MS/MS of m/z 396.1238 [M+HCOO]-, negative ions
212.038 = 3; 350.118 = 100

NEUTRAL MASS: 351.1253
FORMULA: C16H21N3O4S
GROUPS: amide; lactam; sulfonamide; benzene ring; piperazine
SMILES: C(C)(=O)Nc1cc(S(=O)(=O)N2CCN(C3CC3)C(=O)C2)ccc1C
INSTRUMENT: Orbitrap ID-X
COLLISION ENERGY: NCE 15
